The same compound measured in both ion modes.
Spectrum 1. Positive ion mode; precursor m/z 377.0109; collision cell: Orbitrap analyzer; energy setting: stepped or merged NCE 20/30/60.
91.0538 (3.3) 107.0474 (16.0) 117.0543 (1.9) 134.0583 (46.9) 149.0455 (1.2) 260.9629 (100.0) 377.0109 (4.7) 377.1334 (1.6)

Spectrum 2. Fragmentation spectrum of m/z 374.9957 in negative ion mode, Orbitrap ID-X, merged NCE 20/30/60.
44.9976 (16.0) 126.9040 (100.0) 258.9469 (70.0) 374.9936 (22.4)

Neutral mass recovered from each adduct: 376.0036 from 377.0109 as [M+H]+, 376.0030 from 374.9957 as [M-H]-.
{"formula": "C11H13IN4O3", "smiles": "Nc1ncnc2c1c(I)cn2C1CC(O)C(CO)O1"}
